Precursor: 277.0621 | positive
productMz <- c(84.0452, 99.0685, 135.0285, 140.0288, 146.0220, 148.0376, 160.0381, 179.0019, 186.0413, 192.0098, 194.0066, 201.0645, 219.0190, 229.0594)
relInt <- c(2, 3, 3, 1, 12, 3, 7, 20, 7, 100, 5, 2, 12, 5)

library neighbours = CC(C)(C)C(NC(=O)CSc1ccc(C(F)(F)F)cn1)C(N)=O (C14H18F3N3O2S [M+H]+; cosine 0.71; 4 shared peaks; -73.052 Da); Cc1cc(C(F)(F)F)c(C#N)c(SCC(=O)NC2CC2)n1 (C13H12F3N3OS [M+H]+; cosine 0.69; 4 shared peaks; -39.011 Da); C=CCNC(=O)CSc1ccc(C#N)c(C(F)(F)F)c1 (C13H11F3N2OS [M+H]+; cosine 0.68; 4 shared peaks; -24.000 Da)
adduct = [M+H-H2O]+
candidate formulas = C14H15O5P (-1.1 ppm), C11H13F3N2O2S (+1.4 ppm), C9H15F4O4P (+3.3 ppm), C14H7FN6O (-3.9 ppm), C21H10O2 (-9.2 ppm); 57 CHNOPSFCl formulas within 10 ppm
formula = C11H13F3N2O2S
smiles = CC(CO)NC(=O)CSc1ccc(C(F)(F)F)cn1
instrument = Bruker timsTOF Pro 2
collision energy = 40 eV
ccs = 153.9
